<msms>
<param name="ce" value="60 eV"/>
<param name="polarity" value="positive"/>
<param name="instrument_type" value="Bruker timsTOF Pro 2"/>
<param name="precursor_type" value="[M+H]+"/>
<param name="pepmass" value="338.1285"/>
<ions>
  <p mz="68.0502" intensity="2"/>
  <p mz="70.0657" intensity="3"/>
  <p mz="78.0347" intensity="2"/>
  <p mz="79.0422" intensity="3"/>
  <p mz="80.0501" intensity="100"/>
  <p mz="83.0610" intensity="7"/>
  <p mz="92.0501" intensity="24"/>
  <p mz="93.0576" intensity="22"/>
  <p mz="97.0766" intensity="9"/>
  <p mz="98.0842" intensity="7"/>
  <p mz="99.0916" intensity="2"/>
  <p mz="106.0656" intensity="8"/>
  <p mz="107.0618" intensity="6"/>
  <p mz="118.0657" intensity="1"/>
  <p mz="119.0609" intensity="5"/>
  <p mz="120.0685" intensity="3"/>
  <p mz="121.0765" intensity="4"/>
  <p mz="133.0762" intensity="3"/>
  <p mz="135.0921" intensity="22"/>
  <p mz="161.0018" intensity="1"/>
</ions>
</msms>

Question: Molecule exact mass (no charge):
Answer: 337.1209
Question: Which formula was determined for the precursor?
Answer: C14H20N5O3S+
Question: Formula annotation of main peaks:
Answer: 93.0576 C6H7N+; 92.0501 C6H6N+; 80.0501 C5H6N+
Question: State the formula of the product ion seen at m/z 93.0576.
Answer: C6H7N+
Question: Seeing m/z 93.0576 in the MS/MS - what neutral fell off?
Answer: C8H13N4O3S
Question: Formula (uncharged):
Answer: C14H19N5O3S
Question: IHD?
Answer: 8
Question: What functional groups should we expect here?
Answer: tertiary amine, aniline nitrogen, sulfonamide, pyridine, piperazine
Question: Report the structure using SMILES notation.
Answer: Cc1onc(N)c1S(=O)(=O)N1CCN(Cc2ccncc2)CC1
